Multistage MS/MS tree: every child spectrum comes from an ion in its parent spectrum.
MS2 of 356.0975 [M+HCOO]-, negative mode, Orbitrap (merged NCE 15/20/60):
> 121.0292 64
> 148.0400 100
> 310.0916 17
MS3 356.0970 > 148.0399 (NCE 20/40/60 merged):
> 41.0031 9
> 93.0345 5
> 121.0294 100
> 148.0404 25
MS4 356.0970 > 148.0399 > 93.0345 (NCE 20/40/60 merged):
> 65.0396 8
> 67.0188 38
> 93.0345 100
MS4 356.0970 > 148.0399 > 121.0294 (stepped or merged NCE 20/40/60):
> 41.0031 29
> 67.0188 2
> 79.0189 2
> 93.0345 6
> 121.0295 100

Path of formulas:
C15H18NO9- -(C7H12O7)-> C8H6NO2- -(C2HNO)-> C6H5O-
C15H18NO9- -(C7H12O7)-> C8H6NO2- -(CHN)-> C7H5O2-
1. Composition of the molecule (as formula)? C14H17NO7
2. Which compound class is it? Organooxygen compounds / Carbohydrates and carbohydrate conjugates
3. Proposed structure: N#CCc1ccc(O)cc1OC1OC(CO)C(O)C(O)C1O
4. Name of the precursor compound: Ehretioside B
